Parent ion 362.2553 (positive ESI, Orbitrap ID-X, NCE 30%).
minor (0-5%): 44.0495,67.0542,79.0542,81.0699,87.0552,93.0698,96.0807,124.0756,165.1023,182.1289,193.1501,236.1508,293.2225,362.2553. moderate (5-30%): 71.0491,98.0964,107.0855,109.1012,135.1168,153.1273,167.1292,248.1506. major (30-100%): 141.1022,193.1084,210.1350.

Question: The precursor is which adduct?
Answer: [M+H]+
Question: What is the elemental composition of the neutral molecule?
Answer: C19H31N5O2
Question: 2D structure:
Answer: O=C(NC1CCOC2(CCCCC2)C1)N1CCCC(Cn2ccnn2)C1
